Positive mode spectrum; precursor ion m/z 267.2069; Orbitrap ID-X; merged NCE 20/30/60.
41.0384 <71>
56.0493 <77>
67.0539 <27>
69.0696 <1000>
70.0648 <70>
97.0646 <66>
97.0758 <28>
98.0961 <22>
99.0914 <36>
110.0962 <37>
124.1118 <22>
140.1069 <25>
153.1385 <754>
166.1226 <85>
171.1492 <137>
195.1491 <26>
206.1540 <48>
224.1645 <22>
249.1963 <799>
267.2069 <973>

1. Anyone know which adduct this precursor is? [M+H]+
2. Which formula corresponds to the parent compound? C15H26N2O2
3. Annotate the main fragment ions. 249.1963 C15H25N2O+, 153.1385 C9H17N2+, 69.0696 C5H9+
4. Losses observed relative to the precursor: H2O (water) to 249.1963
5. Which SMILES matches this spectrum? O=C(C1CCCC1)N1CCN(CC(O)C2CC2)CC1
